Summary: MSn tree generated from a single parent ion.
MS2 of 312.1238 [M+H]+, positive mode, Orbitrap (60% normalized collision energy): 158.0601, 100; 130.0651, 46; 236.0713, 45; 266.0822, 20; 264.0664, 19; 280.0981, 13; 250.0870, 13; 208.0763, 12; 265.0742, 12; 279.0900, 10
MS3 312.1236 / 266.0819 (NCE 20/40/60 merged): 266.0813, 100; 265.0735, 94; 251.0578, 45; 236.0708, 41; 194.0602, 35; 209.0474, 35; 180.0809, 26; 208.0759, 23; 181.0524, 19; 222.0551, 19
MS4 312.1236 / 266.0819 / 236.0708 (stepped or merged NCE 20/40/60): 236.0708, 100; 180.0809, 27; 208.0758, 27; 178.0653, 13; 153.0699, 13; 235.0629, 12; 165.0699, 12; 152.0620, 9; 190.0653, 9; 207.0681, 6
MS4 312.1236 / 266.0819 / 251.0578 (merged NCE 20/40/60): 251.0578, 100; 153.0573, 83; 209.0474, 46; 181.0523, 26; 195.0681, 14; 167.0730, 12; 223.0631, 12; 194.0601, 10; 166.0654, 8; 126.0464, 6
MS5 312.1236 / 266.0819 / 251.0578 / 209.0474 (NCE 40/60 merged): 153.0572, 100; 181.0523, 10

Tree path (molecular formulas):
C18H18NO4+, minus C2H6O gives C16H12NO3+, minus CH2O gives C15H10NO2+
C18H18NO4+, minus C2H6O gives C16H12NO3+, minus CH3 gives C15H9NO3+, minus C2H2O gives C13H7NO2+
Question: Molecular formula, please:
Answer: C18H17NO4
Question: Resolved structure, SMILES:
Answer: N1C(=O)C(=Cc2c(OC)cc(OC)cc2OC)c2ccccc21
